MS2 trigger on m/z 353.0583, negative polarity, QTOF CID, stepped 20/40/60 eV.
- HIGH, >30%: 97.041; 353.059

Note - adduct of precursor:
[M-H]-
Based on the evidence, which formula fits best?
C15H16Cl2N4O2
Putative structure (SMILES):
Cc1cc(NC(=O)NC2CCN(c3ccc(Cl)cc3Cl)C2)on1
